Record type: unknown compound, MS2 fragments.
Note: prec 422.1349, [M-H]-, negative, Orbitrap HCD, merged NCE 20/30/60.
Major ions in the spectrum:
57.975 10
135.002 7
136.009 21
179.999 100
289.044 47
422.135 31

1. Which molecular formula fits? C23H22FN3O2S
2. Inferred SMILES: Cc1[nH]c(SCc2ccccc2F)nc(=O)c1CC(=O)N1CCc2ccccc2C1
